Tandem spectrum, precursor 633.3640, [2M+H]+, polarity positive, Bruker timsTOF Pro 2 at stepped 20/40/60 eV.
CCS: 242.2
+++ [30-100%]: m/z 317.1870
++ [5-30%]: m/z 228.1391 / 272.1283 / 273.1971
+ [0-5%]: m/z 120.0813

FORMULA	C18H24N2O3
PRECURSOR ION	C36H49N4O6+
FRAGMENTS	317.1870 C18H25N2O3+; 273.1971 C17H25N2O+; 272.1283 C16H18NO3+; 228.1391 C15H18NO+
RDBE	8
SMILES	CN(C)CCc1ccc(NC(=O)C2(C(=O)O)CC=CCC2)cc1
